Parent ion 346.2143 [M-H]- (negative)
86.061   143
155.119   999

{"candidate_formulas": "C19H29N3O3 (+2.0 ppm), C19H29F4N (-5.9 ppm), C17H28F3N3O (+9.0 ppm); 20 CHNOPSFCl formulas within 10 ppm", "formula": "C19H29N3O3", "precursor_ion": "C19H28N3O3-", "fragments": "155.119 C8H15N2O-; 86.061 C4H8NO-", "smiles": "CCNC(=O)C1CCCN(C(=O)NCc2ccccc2OC(C)C)C1", "instrument": "Bruker timsTOF Pro 2", "collision_energy": "stepped 20/40/60 eV", "ccs": "184.7"}
